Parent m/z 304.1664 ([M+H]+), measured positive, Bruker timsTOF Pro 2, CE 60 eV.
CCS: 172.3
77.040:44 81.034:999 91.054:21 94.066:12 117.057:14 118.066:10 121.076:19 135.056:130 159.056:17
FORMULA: C16H21N3O3
FRAGMENTS: 135.056 C7H7N2O+, 81.034 C5H5O+
NAME: rac-(5R,7S)-N-ethyl-N-[(furan-3-yl)methyl]-5,7-dimethyl-1H,4H,5H,7H-pyrano[3,4-c]pyrazole-3-carboxamide
SMILES: O1C(C)Cc2c(C(=O)N(CC)Cc3ccoc3)n[nH]c2C1C
